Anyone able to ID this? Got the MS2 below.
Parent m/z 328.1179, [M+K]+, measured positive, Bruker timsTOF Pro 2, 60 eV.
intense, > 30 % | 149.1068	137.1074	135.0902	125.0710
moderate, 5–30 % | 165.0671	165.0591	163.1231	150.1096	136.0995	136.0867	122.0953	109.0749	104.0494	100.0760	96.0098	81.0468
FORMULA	C14H19N5O2
SMILES	O=C1NCC(C(=O)N2CCN(Cc3ccccn3)CC2)N1
